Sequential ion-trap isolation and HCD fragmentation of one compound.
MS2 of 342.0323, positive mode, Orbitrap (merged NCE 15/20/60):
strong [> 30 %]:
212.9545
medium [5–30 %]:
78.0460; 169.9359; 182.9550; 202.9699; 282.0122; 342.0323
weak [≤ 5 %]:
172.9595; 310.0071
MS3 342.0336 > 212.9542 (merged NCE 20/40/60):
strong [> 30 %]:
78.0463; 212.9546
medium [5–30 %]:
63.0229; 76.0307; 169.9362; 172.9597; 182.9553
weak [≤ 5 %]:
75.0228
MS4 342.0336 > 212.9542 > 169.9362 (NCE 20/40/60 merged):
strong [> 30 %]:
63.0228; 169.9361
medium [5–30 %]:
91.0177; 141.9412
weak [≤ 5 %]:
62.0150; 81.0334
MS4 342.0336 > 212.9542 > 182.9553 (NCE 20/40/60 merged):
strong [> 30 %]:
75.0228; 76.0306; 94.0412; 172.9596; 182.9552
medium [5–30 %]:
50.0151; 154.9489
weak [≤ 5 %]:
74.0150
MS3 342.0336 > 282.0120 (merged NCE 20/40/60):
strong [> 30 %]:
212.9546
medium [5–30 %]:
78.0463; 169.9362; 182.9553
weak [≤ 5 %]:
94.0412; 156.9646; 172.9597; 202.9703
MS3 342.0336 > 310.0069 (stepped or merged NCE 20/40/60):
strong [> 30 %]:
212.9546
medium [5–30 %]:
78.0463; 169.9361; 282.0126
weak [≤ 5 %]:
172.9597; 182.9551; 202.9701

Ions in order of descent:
C14H17BrNO4+ -(C6H11NO2)-> C8H6BrO2+ -(C2H3O)-> C6H3BrO+
C14H17BrNO4+ -(C2H4O2)-> C12H13BrNO2+
C14H17BrNO4+ -(CH4O)-> C13H13BrNO3+
- What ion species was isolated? [M+H]+
- What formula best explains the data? C14H16BrNO4
- Translate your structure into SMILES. COC(=O)C1CCCN1C(=O)c1ccc(OC)c(Br)c1
